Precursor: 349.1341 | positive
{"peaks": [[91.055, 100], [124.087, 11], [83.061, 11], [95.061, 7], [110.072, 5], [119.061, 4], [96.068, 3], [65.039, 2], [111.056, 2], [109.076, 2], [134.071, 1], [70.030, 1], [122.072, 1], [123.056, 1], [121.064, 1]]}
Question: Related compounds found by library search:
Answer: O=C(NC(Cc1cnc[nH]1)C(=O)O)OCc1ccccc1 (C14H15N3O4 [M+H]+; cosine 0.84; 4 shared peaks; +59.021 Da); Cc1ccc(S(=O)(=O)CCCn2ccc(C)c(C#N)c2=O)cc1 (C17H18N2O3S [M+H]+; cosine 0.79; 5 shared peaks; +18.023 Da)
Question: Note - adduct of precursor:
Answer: [M+H]+
Question: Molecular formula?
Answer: C16H20N4O3S
Question: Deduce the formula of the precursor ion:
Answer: C16H21N4O3S+
Question: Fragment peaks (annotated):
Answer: 124.087 C6H10N3+, 91.055 C7H7+, 83.061 C4H7N2+
Question: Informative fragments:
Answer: 91.055 = benzyl/tropylium
Question: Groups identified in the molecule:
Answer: lactam; sulfonamide; benzene ring; pyrazole
Question: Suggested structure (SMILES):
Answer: CN1C(=O)CC(NS(=O)(=O)Cc2ccccc2)C1c1ccnn1C
Question: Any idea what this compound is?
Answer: N-[(2R,3R)-1-methyl-2-(1-methyl-1H-pyrazol-5-yl)-5-oxopyrrolidin-3-yl]-1-phenylmethanesulfonamide
Question: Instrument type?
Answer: Bruker timsTOF Pro 2
Question: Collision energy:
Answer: 60 eV
Question: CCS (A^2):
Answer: 179.0
